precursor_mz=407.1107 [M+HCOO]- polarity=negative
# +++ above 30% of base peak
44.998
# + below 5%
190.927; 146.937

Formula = C16H16F2N6S
Groups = nitrile, thioether, pyridine, piperazine, pyrimidine
Smiles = CSc1nc(C(F)F)cc(N2CCN(c3ccc(C#N)nc3)CC2)n1
Instrument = Orbitrap ID-X
Collision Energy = 15% (normalized)
